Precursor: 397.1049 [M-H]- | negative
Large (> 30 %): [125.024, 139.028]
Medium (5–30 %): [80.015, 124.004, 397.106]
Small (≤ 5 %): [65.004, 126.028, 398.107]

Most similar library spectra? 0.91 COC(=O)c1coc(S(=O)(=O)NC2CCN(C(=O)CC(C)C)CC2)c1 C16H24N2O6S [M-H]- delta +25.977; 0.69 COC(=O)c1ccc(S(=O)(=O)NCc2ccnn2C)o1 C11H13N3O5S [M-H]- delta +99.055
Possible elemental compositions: C15H21F3N2O5S (-0.4 ppm), C23H17F3O3 (-2.0 ppm), C18H20F6OS (-4.3 ppm), C11H21ClFN8O3P (-6.3 ppm), C13H23FN4O5S2 (+7.0 ppm); 188 CHNOPSFCl formulas within 10 ppm
Determine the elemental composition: C15H21F3N2O5S
Annotated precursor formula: C15H20F3N2O5S-
Annotated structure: o1cc(C(=O)OC)cc1S(=O)(=O)NC(C)C1CCN(CC(F)(F)F)CC1
Common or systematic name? methyl 5-({1-[1-(2,2,2-trifluoroethyl)piperidin-4-yl]ethyl}sulfamoyl)furan-3-carboxylate
Which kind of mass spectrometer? Bruker timsTOF Pro 2
Collision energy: 40 eV
CCS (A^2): 190.4
